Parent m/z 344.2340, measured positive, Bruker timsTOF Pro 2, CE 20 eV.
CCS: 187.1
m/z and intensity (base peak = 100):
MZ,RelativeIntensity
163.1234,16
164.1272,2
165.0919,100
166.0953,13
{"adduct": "[M+H]+", "candidate_formulas": "C11H31FN7O2P (+1.9 ppm), C20H29N3O2 (+2.2 ppm), C17H33ClF3N (+4.0 ppm); 21 CHNOPSFCl formulas within 10 ppm", "formula": "C20H29N3O2", "precursor_ion": "C20H30N3O2+", "rdbe": "8", "smiles": "COc1ccc(CNC2CCCc3cnn(C(C)C)c32)c(C)c1OC"}
